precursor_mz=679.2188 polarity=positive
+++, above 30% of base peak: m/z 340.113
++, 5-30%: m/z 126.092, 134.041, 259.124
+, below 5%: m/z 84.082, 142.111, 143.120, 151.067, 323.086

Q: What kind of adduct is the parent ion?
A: [2M+H]+
Q: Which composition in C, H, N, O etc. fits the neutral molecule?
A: C15H18FN3O3S
Q: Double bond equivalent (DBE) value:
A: 8
Q: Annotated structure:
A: CC1(C)NC(=O)CCC1NS(=O)(=O)Cc1ccc(F)cc1C#N
Q: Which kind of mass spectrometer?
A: Bruker timsTOF Pro 2
Q: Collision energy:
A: stepped 20/40/60 eV
Q: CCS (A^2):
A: 237.9
